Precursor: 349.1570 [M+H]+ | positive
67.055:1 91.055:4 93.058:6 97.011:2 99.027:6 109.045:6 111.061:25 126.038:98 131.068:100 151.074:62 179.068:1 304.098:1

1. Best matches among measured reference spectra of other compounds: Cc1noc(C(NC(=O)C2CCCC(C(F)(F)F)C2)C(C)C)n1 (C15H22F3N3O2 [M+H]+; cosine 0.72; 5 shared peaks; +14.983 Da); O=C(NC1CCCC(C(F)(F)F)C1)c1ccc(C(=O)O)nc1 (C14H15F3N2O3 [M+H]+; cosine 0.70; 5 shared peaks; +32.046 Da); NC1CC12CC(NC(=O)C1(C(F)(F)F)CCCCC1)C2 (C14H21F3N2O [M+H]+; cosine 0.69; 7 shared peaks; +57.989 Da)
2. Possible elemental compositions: C21H20F4 (-1.1 ppm), C16H23F3N2OS (+4.0 ppm), C13H19F3N6O2 (-7.0 ppm), C16H21ClN6O (+9.2 ppm); 67 CHNOPSFCl formulas within 10 ppm
3. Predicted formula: C16H23F3N2OS
4. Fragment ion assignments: 151.074 C7H10F3+, 131.068 C7H9F2+, 109.045 C7H6F+
5. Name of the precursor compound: N-[2-(dimethylamino)-2-(thiophen-3-yl)ethyl]-3-(trifluoromethyl)cyclohexane-1-carboxamide
6. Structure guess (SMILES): CN(C)C(CNC(=O)C1CCCC(C(F)(F)F)C1)c1ccsc1
7. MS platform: Bruker timsTOF Pro 2
8. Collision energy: 40 eV
9. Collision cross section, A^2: 182.1
